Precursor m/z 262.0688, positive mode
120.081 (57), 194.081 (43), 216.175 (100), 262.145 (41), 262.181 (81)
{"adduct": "[M+Na]+", "formula": "C11H13NO5", "instrument": "Orbitrap ID-X", "collision_energy": "30% (normalized)"}
